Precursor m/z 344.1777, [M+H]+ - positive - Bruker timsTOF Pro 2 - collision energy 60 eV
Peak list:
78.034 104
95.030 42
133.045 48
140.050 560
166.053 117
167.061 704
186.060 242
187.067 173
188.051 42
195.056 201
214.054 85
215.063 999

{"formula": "C19H22FN3O2", "smiles": "CCCC1CN(C(=O)c2cccnc2Nc2ccccc2F)CCO1"}
